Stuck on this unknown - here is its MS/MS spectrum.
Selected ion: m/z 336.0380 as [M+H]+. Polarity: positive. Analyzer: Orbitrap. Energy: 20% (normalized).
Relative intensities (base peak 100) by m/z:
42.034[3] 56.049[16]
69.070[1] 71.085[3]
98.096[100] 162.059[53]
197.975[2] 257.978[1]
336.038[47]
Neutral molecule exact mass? 335.0303. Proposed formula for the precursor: C11H19BrN3O2S+. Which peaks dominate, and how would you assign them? 162.059 C6H12NO2S+, 98.096 C6H12N+, 71.085 C5H11+, 56.049 C3H6N+, 42.034 C2H4N+. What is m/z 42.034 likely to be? C2H4N+. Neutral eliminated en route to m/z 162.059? C5H7BrN2. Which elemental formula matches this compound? C11H18BrN3O2S. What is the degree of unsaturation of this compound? 4. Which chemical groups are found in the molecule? sulfonamide, piperidine, pyrazole, aryl bromide. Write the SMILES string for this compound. Cc1nn(S(=O)(=O)N2CCC(C)CC2)c(C)c1Br.
